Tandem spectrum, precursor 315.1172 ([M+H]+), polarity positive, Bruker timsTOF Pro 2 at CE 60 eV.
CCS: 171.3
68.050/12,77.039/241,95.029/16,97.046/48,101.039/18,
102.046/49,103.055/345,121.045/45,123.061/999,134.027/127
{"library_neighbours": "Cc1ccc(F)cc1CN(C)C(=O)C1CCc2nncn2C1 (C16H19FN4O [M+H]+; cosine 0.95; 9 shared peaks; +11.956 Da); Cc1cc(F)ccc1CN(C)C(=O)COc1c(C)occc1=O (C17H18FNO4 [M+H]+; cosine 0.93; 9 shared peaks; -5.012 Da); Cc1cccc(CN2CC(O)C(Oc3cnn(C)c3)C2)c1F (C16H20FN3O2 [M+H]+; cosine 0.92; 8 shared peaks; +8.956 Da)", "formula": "C14H19FN2O3S", "fragments": "134.027 C4H8NO2S+, 123.061 C8H8F+, 103.055 C8H7+, 102.046 C8H6+, 97.046 C6H6F+", "smiles": "Cc1ccc(CNC(=O)CCN2CCCS2(=O)=O)cc1F"}
